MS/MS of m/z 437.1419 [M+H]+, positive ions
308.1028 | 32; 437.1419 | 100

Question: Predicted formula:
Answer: C23H18F2N4O3
Question: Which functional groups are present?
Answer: methoxy; urea; benzene ring; pyrimidine; aryl fluoride
Question: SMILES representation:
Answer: c1(NC(=O)Nc2ccc3nc(C)n(-c4ccc(OC)cc4)c(=O)c3c2)cc(F)ccc1F
Question: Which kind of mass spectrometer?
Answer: Orbitrap ID-X
Question: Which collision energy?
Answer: NCE 20%
